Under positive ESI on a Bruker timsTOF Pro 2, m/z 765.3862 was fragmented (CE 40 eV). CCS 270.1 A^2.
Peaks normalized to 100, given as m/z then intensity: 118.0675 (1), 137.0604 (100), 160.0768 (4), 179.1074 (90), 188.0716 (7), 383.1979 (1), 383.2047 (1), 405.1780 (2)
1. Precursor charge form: [2M+H]+
2. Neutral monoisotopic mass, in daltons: 382.1893
3. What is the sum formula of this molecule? C22H26N2O4
4. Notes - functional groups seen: amide, methoxy, benzene ring
5. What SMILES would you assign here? N1(C(C)=O)c2ccccc2CC1C(=O)NCc1ccc(OC(C)C)c(OC)c1
